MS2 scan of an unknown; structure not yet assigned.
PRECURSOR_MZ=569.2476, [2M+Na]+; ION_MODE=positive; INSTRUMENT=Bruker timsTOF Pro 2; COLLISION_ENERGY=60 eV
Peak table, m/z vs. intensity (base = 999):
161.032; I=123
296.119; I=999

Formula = C12H17F2N3O2
Smiles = Cc1ocnc1CNC(=O)N1CCC(C(F)F)CC1
